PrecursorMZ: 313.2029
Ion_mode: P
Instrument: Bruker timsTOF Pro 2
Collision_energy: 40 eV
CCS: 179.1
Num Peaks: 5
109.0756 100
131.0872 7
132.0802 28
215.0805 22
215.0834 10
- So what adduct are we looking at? [M+H]+
- Note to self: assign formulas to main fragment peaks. 132.0802 C9H10N+; 109.0756 C6H9N2+
- What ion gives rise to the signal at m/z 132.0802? C9H10N+
- The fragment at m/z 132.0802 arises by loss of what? C9H15N3O
- What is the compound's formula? C18H24N4O
- Annotated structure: c1c(C(C)N(C)C(=O)NCc2ccc3c(c2)CCC3)cnn1C
- What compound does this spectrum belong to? 3-[(2,3-dihydro-1H-inden-5-yl)methyl]-1-methyl-1-[1-(1-methyl-1H-pyrazol-4-yl)ethyl]urea
